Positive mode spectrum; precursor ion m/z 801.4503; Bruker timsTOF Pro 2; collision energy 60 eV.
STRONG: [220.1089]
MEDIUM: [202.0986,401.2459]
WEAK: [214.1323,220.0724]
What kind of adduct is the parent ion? [2M+H]+
What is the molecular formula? C20H28N6O3
Exercise: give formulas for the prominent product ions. 220.1089 C11H14N3O2+, 214.1323 C13H16N3+, 202.0986 C11H12N3O+
Connectivity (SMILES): CC(=O)NCC1CCn2ncc(C(=O)NC(c3nc(C4CC4)no3)C(C)C)c2C1
